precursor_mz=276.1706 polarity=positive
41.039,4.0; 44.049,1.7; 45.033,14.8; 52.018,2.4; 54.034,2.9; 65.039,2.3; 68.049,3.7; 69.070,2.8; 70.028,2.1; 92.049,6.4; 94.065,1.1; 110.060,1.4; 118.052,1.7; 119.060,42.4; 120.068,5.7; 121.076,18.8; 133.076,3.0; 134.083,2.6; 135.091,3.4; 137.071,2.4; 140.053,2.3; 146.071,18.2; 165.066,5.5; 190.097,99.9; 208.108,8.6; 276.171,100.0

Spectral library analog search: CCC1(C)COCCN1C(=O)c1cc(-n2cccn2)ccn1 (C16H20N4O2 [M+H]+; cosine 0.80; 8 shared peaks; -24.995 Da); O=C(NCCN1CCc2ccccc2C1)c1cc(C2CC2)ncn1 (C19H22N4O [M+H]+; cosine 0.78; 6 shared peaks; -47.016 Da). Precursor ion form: [M+H]+. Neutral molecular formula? C15H21N3O2. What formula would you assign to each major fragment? 190.097 C10H12N3O+; 121.076 C7H9N2+; 119.060 C7H7N2+. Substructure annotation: amide; morpholine; pyrimidine. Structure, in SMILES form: CCC1(C)COCCN1C(=O)c1ccnc(C2CC2)n1. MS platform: Orbitrap ID-X, MSn scans merged into one pseudo-MS2. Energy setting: NCE 15/20/40/45/60 merged.
